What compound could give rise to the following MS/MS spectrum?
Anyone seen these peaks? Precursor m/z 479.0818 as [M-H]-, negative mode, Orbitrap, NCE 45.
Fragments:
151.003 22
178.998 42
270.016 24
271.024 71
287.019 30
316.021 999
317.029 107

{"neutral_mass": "480.0904", "neutral_losses": "C6H10O5 (an anhydrohexose) to 317.029", "formula": "C21H20O13", "rdbe": "12", "groups": "phenol; alcohol; glycoside; benzene ring", "smiles": "O=c1c(OC2OC(CO)C(O)C(O)C2O)c(-c2cc(O)c(O)c(O)c2)oc2cc(O)cc(O)c12", "name": "myricetin-3-O-hexoside", "reported_from": "Betula pubescens, Betula pendula, Vitis vinifera, among others"}
